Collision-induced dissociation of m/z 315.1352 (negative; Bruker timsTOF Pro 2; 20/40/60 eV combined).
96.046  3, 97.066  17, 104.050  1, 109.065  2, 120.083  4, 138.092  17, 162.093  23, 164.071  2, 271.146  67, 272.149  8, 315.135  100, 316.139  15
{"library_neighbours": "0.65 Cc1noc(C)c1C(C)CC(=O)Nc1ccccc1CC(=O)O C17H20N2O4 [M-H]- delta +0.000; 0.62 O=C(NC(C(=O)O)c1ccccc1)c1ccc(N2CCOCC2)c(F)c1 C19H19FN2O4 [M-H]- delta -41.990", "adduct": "[M-H]-", "formula": "C17H20N2O4", "fragments": "271.146 C16H19N2O2-, 162.093 C10H12NO-, 138.092 C8H12NO-", "neutral_losses": "CO2 (carbon dioxide) to 271.146", "rdbe": "9", "smiles": "C(C)(Cc1c(C)noc1C)C(=O)NCc1cccc(C(=O)O)c1"}
